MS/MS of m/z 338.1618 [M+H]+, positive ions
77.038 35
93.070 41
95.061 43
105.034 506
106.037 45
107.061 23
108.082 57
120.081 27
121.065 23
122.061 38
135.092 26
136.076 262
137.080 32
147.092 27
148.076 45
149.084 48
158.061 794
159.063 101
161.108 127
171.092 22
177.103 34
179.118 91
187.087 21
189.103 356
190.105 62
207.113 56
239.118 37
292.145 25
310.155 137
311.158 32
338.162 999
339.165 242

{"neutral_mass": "337.1539", "candidate_formulas": "C18H19N5O2 (+1.9 ppm), C10H20F5N5O2 (+2.4 ppm), C12H21F2N5O4 (-4.9 ppm); 38 CHNOPSFCl formulas within 10 ppm", "formula": "C18H19N5O2", "diagnostic_ions": "105.034 = benzoyl; 77.038 = phenyl", "smiles": "O=C(NCc1cn(Cc2noc3c2CCCC3)nn1)c1ccccc1", "instrument": "Bruker timsTOF Pro 2", "collision_energy": "20 eV", "ccs": "188.4"}
